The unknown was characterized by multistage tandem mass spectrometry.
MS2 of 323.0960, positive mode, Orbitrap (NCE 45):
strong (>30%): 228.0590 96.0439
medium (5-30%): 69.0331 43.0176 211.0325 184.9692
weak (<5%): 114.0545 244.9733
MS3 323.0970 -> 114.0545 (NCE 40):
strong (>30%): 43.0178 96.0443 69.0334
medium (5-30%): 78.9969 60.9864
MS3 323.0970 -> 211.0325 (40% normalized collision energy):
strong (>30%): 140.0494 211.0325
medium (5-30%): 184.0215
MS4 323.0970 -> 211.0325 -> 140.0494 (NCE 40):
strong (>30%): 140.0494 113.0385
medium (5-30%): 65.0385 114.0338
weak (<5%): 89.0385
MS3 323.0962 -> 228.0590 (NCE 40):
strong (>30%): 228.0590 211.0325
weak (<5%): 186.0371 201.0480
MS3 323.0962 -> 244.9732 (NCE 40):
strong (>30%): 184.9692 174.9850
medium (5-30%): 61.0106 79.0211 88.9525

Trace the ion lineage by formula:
C17H15N4OS+ -(C5H8N2O)-> C12H7N2S+
C17H15N4OS+ -(C5H5NO)-> C12H10N3S+
Q: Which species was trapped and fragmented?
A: [M+H]+
Q: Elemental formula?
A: C17H14N4OS
Q: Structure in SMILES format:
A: Cc1ocnc1CNc1ncnc2sc(-c3ccccc3)cc12
